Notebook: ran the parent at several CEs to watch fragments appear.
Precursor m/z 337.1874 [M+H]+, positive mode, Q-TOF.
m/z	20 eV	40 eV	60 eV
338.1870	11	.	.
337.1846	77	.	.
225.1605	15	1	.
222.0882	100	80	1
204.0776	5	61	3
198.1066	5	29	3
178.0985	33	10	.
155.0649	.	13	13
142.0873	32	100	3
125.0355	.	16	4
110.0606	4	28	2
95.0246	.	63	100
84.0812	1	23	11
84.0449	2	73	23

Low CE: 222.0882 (C10H12N3O3+) most intense. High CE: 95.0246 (C4H3N2O+) most intense.
Q: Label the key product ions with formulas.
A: 225.1605 C12H21N2O2+, 222.0882 C10H12N3O3+, 204.0776 C10H10N3O2+, 178.0985 C9H12N3O+, 142.0873 C7H12NO2+, 125.0355 C5H5N2O2+, 110.0606 C6H8NO+, 95.0246 C4H3N2O+
Q: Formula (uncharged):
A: C16H24N4O4
Q: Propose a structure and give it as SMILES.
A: CC1CN(C(=O)N2CCC(n3ccc(C(=O)O)n3)CC2)CC(C)O1
